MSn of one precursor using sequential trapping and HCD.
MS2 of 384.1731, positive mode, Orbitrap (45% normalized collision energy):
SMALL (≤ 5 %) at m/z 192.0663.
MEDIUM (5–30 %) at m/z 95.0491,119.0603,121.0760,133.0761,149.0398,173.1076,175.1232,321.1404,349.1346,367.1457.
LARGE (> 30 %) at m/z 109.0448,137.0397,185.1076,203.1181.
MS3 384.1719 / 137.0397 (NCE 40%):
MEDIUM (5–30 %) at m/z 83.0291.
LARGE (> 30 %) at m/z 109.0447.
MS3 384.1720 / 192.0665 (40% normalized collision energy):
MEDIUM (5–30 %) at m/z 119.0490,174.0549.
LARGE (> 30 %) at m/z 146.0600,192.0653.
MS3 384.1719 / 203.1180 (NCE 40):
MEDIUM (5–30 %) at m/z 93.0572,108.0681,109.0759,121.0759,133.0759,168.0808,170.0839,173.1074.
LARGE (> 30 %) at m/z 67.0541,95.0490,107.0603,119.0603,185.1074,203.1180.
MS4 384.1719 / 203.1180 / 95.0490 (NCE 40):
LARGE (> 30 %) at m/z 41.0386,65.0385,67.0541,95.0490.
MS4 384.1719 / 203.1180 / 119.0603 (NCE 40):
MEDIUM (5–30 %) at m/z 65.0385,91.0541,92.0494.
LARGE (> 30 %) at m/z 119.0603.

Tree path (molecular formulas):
C21H23FN3O3+, minus C13H17N3O2 gives C8H6FO+
C21H23FN3O3+, minus C9H8FNO2 gives C12H15N2O+, minus C6H8N2 gives C6H7O+
C21H23FN3O3+, minus C9H8FNO2 gives C12H15N2O+, minus C5H8O gives C7H7N2+
Precursor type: [M+H]+
Based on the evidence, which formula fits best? C21H22FN3O3
Putative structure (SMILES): NC(=O)C1CCN(c2ccccc2NC(=O)C2Cc3cc(F)ccc3O2)CC1
